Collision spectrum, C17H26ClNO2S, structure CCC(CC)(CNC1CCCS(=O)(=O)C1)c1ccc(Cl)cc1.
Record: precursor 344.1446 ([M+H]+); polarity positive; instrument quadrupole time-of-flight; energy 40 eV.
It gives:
Small peaks (<5%) | 103.0551,133.0325,150.0591
Mid-size peaks (5-30%) | 139.0318,153.0474
Big peaks (>30%) | 125.0161
Collision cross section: 180.7
